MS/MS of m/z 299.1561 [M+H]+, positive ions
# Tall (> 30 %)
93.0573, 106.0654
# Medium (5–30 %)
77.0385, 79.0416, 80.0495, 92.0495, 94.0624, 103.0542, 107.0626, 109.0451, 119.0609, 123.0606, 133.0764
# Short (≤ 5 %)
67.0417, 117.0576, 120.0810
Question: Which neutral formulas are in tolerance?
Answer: C20H23Cl (0.0 ppm), C18H19FN2O (+2.3 ppm), C12H21F3N2O3 (-5.4 ppm), C13H25F2O3P (-7.1 ppm), C14H25ClF2O2 (-7.7 ppm); 26 CHNOPSFCl formulas within 10 ppm
Question: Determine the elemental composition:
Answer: C18H19FN2O
Question: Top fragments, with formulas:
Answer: 133.0764 C8H9N2+, 109.0451 C7H6F+, 106.0654 C7H8N+, 103.0542 C8H7+, 93.0573 C6H7N+, 92.0495 C6H6N+, 80.0495 C5H6N+, 77.0385 C6H5+
Question: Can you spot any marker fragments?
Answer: 109.0451 = fluorobenzyl; 77.0385 = phenyl
Question: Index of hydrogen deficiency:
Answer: 10
Question: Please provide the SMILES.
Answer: C1CC1N(Cc1ccncc1)C(=O)CCc1ccccc1F
Question: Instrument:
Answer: Bruker timsTOF Pro 2
Question: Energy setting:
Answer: 60 eV
Question: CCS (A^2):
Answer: 167.3
